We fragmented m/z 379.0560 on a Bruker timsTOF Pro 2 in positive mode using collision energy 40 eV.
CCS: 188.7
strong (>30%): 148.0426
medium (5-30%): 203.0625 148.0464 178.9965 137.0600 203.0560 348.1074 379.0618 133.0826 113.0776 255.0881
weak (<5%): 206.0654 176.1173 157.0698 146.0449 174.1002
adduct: [M+Na]+
formula: C15H17FN2O3S2
fragments: 178.9965 C9H4FOS+; 148.0426 C5H10NO2S+
smiles: S(N)(=O)(=O)CC1CCCN(C(=O)c2cc3c(F)cccc3s2)C1
